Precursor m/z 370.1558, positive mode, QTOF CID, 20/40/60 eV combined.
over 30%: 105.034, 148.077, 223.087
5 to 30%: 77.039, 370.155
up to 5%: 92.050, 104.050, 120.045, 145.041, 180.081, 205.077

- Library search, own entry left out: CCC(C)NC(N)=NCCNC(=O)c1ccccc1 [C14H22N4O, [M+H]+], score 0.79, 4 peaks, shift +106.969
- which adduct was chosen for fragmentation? [M+H-H2O]+
- Formulas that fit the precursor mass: C23H21N3O3 (+2.1 ppm), C10H23ClF5N7O (+4.7 ppm), C17H26ClN3O5 (+7.7 ppm); 97 CHNOPSFCl formulas within 10 ppm
- Give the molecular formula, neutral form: C23H21N3O3
- Main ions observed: 223.087 C14H11N2O+, 148.077 C9H10NO+, 105.034 C7H5O+
- Enter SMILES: c1ccc(NC(=O)c2ccccc2)c(C(=O)NCCNC(=O)c2ccccc2)c1
